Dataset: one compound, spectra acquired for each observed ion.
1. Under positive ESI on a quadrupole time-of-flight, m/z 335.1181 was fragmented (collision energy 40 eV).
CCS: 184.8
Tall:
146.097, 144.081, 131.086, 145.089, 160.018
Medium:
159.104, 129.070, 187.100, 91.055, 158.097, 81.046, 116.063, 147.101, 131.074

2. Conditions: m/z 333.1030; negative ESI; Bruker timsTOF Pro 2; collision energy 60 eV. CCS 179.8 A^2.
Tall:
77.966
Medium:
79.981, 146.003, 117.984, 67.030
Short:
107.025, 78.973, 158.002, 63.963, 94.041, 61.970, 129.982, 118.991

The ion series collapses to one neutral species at 334.1108 from 335.1181 as [M+H]+, 334.1103 from 333.1030 as [M-H]-.
FORMULA: C15H18N4O3S
FRAGMENTS: from the [M-H]- precursor, 146.003 C3H4N3O2S-; 107.025 C5H3N2O-; 79.981 H2NO2S-; 77.966 NO2S-; 67.030 C3H3N2-
SMILES: c1ccc2c(c1)CN(C(=O)Cn1cc(S(N)(=O)=O)cn1)C(C)C2
